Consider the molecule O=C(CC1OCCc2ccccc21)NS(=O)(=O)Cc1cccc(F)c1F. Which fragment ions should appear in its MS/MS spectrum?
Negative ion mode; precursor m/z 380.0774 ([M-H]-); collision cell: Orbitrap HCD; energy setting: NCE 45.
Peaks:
41.9981; 100 [CNO-]
58.0293; 5 [C2H4NO-]
61.9879; 4
63.9620; 2 [O2S-]
77.9650; 7 [NO2S-]
79.9568; 4 [O3S-]
113.0204; 2 [C6H3F2-]
138.0356; 7
186.0024; 9
